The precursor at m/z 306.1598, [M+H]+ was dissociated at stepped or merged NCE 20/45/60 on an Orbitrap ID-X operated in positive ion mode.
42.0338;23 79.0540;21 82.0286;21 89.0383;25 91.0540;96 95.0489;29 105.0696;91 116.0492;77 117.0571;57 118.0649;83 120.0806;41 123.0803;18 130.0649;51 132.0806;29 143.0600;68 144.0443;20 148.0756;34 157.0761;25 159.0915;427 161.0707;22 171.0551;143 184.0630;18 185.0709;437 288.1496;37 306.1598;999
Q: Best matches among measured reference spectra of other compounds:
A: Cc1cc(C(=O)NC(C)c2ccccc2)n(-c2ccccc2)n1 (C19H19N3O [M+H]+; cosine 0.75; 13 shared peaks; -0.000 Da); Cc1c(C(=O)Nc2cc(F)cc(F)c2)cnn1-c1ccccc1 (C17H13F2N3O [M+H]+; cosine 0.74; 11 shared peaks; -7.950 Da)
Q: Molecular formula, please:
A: C19H19N3O
Q: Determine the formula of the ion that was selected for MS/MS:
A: C19H20N3O+
Q: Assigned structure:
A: Cc1ccc(C)c(NC(=O)c2cc(C)nn2-c2ccccc2)c1
